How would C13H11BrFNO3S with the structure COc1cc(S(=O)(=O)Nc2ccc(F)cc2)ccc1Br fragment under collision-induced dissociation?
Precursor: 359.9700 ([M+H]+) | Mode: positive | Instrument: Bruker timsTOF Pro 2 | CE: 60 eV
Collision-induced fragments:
LARGE | 142.943 / 78.047 [C6H6+]
MEDIUM | 229.072 / 77.040
CCS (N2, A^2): 164.6
